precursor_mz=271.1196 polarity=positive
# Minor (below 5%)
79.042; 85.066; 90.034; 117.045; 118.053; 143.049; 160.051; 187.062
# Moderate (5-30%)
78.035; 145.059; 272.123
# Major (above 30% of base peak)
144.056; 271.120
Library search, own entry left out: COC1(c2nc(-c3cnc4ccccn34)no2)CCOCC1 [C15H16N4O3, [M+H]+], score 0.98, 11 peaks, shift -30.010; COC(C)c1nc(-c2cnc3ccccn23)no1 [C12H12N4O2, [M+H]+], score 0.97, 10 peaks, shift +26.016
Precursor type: [M+H]+
Which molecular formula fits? C14H14N4O2
Can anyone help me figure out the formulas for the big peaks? 85.066 C5H9O+
Please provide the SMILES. COC(c1nc(-c2cnc3ccccn23)no1)C1CC1
Which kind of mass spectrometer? Bruker timsTOF Pro 2
CE: 20/40/60 eV combined
CCS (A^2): 164.5
